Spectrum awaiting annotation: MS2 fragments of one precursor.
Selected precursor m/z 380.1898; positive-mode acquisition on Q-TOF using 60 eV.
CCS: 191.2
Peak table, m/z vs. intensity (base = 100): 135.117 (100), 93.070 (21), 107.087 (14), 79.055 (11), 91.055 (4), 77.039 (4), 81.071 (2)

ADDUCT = [M+H]+
FRAGMENTS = 135.117 C10H15+, 107.087 C8H11+, 93.070 C7H9+, 91.055 C7H7+, 79.055 C6H7+, 77.039 C6H5+
DIAGNOSTIC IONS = 77.039 = phenyl
FORMULA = C20H29NO4S
SMILES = COc1ccc(C)cc1S(=O)(=O)NCCOC12CC3CC(CC(C3)C1)C2
